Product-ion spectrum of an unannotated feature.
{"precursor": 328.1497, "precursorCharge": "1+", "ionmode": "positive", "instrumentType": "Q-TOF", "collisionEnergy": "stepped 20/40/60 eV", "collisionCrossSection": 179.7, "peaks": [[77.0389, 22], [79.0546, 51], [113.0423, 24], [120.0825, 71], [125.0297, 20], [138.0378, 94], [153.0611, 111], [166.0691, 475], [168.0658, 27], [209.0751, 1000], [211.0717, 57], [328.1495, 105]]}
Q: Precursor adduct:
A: [M+H]+
Q: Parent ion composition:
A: C15H23FN3O2S+
Q: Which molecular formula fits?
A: C15H22FN3O2S
Q: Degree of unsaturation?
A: 6
Q: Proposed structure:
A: O=C(NCCc1nc2c(s1)CCCC2)N1CCC(F)(CO)C1
